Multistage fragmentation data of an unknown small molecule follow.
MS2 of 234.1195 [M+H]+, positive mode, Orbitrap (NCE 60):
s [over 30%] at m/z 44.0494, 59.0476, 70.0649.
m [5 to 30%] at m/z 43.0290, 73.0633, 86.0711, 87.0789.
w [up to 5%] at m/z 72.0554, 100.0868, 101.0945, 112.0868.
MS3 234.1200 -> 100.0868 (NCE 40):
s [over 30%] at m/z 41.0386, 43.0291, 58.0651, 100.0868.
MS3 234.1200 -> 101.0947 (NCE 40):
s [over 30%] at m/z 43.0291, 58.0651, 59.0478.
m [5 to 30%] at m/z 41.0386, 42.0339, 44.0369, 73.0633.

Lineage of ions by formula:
C7H16N5O4+ -(C3H6N2O4)-> C4H10N3+
C7H16N5O4+ -(C3H5N2O4)-> C4H11N3+
Formula: C7H15N5O4
Class: Organic acids and derivatives > Carboxylic acids and derivatives > Amino acids, peptides, and analogues
Name: methyl (2S)-2-amino-5-[(N-nitrocarbamimidoyl)amino]pentanoate
Smiles: COC(=O)C(N)CCCN=C(N)N[N+](=O)[O-]
